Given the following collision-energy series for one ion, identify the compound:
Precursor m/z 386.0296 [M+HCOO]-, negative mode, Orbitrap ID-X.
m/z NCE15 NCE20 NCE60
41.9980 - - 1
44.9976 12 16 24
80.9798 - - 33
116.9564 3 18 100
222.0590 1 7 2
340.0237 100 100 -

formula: C15H16ClNO2S2
smiles: O=C(NCC1(c2ccsc2)CCOCC1)c1ccc(Cl)s1
